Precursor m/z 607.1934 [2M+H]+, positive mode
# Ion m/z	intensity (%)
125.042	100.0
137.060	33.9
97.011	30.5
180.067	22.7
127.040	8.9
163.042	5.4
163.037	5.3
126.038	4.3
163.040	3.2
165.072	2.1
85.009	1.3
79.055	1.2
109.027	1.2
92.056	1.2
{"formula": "C16H17NO3S", "fragments": "180.067 C9H10NO3+; 163.040 C9H7O3+; 137.060 C8H9O2+; 125.042 C7H9S+; 97.011 C5H5S+", "smiles": "c1c(C(=O)NC(CC)c2cccs2)ccc2c1OCCO2", "instrument": "Bruker timsTOF Pro 2", "collision_energy": "60 eV", "ccs": "242.5"}
